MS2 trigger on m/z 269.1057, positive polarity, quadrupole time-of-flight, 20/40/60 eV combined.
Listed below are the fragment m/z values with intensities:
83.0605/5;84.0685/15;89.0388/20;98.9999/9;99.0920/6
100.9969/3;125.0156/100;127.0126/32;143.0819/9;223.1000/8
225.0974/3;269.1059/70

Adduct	[M+H]+
Fragments	223.1000 C12H16ClN2+; 143.0819 C6H11N2O2+; 125.0156 C7H6Cl+; 99.0920 C5H11N2+; 89.0388 C7H5+; 84.0685 C4H8N2+; 83.0605 C4H7N2+
Neutral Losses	CH2O2 (formic acid (or H2O + CO)) to 223.1000
Formula	C13H17ClN2O2
Smiles	O=C(O)CN1CCN(Cc2cccc(Cl)c2)CC1
